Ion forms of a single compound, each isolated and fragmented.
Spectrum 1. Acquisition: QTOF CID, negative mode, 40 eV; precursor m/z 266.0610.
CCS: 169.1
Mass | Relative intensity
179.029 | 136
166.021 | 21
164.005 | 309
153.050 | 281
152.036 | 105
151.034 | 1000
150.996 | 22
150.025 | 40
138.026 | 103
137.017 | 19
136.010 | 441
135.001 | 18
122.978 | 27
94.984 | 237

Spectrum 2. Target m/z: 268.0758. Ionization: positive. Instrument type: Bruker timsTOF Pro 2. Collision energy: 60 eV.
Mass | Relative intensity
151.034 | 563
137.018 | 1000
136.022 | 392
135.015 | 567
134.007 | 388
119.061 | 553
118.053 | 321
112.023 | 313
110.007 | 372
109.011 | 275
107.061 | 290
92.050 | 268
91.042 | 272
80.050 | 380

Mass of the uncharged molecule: 267.0683 from 266.0610 as [M-H]-, 267.0685 from 268.0758 as [M+H]+.
- Give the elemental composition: C11H13N3O3S
- Fragment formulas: from the [M-H]- precursor, 179.029 C8H7N2OS-, 164.005 C7H4N2OS-, 153.050 C7H9N2S-, 151.034 C7H7N2S-, 136.010 C6H4N2S-
- Top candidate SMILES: c1(C(=O)NC(C)C(=O)O)cc2c(C)nn(C)c2s1
